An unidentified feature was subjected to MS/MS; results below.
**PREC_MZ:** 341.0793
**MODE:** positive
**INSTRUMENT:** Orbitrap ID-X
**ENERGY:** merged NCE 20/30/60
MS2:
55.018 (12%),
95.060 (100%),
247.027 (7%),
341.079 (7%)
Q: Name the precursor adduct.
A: [M+H]+
Q: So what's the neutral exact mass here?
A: 340.0727
Q: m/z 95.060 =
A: C5H7N2+
Q: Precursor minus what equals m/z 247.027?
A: C5H6N2
Q: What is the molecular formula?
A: C17H13ClN4O2
Q: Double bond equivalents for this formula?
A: 13
Q: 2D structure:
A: O=C(Cn1cnc(-c2ccc(Cl)cc2)cc1=O)Nc1ccncc1
